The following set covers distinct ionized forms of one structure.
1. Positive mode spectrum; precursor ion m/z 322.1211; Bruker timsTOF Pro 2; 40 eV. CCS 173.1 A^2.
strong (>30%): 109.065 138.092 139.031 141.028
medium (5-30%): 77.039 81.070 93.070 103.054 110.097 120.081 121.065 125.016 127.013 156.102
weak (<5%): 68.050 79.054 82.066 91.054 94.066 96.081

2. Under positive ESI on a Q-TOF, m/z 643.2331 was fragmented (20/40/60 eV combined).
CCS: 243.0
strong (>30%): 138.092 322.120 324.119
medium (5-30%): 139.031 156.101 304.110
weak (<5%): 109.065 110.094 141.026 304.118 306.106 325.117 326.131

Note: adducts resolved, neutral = 321.1138 from 322.1211 as [M+H]+, 321.1129 from 643.2331 as [2M+H]+.
Question: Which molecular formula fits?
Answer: C17H20ClNO3
Question: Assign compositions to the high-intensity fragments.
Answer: from the [2M+H]+ precursor, 322.120 C17H21ClNO3+, 304.110 C17H19ClNO2+, 156.101 C8H14NO2+, 139.031 C8H8Cl+, 138.092 C8H12NO+
Question: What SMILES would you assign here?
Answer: O=C(O)C1CC12CCN(C(=O)CCc1ccccc1Cl)CC2
